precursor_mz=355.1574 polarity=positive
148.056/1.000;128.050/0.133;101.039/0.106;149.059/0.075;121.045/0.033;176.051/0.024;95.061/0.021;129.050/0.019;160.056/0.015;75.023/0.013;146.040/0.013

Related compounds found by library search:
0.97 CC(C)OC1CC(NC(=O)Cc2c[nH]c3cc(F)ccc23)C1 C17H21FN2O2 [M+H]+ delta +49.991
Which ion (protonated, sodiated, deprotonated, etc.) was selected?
[M+H]+
What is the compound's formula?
C19H19FN4O2
Which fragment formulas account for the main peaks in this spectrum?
148.056 C9H7FN+; 128.050 C9H6N+
Key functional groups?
amide; benzene ring; pyridine; piperidine; pyrazole; aryl fluoride
Proposed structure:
Cc1cc(F)c2nc(O)cc(C(=O)N3CCC(c4ccn[nH]4)CC3)c2c1
Instrument:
Bruker timsTOF Pro 2
Energy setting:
60 eV
Collision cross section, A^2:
186.3
